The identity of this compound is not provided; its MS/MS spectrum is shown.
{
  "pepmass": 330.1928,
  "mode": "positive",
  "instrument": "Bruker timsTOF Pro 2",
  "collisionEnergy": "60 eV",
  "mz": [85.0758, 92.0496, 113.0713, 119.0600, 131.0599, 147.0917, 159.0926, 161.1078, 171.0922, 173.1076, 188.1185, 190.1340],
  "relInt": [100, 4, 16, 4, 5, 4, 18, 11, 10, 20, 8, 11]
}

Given [M+H]+, one obtains M = 330.1928 - 1.0073 = 329.1855 Da.
27 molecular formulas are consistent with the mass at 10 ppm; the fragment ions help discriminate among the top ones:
C17H23N5O2 +1.1 ppm, 100%
C15H22F3N5 +8.5 ppm, 95%
C12H21F2N9 -9.9 ppm, 95%
Since C17H23N5O2 explains more fragment intensity than any rival, it was chosen (+1.1 ppm, RDBE 9).
The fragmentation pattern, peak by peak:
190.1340 C11H16N3+, loss of C6H8N2O2
188.1185 C11H14N3+, loss of C6H10N2O2
173.1076 C11H13N2+, loss of C6H11N3O2
171.0922 C11H11N2+, loss of C6H13N3O2
161.1078 C10H13N2+, loss of C7H11N3O2
159.0926 C10H11N2+, loss of C7H13N3O2
131.0599 C8H7N2+, loss of C9H17N3O2
113.0713 C5H9N2O+, loss of C12H15N3O
85.0758 C4H9N2+, loss of C13H15N3O2
The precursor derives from 4-{2-oxo-2-[(6S)-2,8,11-triazatricyclo[8.4.0.0,2,6]tetradeca-1(14),10,12-trien-8-yl]ethyl}piperazin-2-one (C17H23N5O2), SMILES O=C1CN(CC(=O)N2Cc3ncccc3N3CCCC3C2)CCN1.
Alternative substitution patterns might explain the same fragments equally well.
